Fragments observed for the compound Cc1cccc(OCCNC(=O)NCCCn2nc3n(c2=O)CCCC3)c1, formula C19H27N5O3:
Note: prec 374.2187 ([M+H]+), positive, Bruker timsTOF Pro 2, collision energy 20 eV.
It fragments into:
peak_mz = 152.108 180.114 197.140 223.120 374.219
Relative intensity = 42.7 8.0 15.6 100.0 9.2
assignment = [C9H14NO+] [C9H14N3O+] [C9H17N4O+] [C10H15N4O2+] [C19H28N5O3+]
Ion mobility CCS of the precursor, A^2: 195.6
